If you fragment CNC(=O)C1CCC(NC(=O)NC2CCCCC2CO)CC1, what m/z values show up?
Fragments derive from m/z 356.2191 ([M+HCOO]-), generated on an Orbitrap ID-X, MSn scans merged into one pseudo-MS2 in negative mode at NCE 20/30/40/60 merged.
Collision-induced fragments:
44.998 [100]
124.077 [3]
155.119 [8]
310.213 [12]
356.219 [19]
